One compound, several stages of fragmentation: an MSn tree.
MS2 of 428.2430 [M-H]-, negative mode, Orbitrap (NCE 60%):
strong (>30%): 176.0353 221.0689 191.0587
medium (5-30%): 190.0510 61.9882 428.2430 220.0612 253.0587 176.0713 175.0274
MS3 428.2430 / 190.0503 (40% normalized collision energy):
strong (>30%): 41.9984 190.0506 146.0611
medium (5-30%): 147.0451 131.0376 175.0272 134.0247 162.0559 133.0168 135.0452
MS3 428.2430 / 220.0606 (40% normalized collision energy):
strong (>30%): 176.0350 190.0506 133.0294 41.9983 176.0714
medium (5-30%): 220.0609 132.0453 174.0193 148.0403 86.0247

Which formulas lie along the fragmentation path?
C25H34NO5-, minus C15H26O2 gives C10H8NO3-
C25H34NO5-, minus C14H24O gives C11H10NO4-
Which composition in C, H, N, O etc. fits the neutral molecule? C25H35NO5
Compound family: Isoindolines
Top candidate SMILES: C(O)CN1Cc2c(cc(O)c3c2OC2(C3)C(C)CCC3C(C)(C)C(O)CCC32C)C1=O
Compound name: Stachybotramide
Which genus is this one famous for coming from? Stachybotrys
